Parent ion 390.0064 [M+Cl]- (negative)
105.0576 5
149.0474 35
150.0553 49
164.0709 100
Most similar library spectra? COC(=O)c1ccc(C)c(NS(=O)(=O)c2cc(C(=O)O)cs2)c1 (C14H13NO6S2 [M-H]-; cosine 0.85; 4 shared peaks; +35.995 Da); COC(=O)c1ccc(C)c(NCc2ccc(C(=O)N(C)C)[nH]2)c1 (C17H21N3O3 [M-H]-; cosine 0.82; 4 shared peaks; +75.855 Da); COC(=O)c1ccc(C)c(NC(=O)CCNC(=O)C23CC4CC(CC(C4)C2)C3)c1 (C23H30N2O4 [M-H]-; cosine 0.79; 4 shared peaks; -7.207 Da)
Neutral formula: C16H15Cl2NO4
Substructure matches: carboxylic acid; ester; methoxy; benzene ring; aryl chloride
Write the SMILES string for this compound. COC(=O)C1=C(C)NC(C)=C(C(=O)O)C1c1cccc(Cl)c1Cl
Instrument: Orbitrap ID-X
CE: NCE 60%
